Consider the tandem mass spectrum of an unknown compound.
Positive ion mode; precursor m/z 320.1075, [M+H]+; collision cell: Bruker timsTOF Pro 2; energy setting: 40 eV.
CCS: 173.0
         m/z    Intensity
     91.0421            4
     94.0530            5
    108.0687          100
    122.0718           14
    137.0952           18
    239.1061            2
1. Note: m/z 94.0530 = C5H6N2+
2. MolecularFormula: C15H17N3O3S
3. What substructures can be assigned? aniline nitrogen; sulfonamide; benzene ring; pyridine
4. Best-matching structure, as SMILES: CN(C)c1cccc(NS(=O)(=O)c2ccc3c(c2)CCO3)n1
